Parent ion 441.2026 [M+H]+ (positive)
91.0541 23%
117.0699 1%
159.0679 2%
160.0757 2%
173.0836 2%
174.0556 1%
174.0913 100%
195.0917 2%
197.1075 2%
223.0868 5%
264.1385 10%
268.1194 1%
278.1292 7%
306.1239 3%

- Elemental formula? C25H24N6O2
- Enter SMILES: COc1ccc2[nH]cc(CCNC(=O)c3nnn(Cc4ccccc4)c3-n3cccc3)c2c1
- Instrument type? Orbitrap ID-X
- Energy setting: NCE 30%
